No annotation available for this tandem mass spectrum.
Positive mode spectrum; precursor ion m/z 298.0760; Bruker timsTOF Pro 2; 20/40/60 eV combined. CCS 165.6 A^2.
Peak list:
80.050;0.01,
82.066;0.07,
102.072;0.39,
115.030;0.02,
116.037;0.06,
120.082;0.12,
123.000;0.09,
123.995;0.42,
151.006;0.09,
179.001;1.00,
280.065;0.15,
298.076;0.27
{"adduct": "[M+H]+", "formula": "C13H13ClFN3O2", "groups": "amide, alcohol, benzene ring, pyrrolidine, pyrazole, aryl chloride", "smiles": "O=C(c1n[nH]c2ccc(Cl)cc12)N1CC(F)CC1CO", "name": "[(2S,4S)-1-(5-chloro-1H-indazole-3-carbonyl)-4-fluoropyrrolidin-2-yl]methanol"}
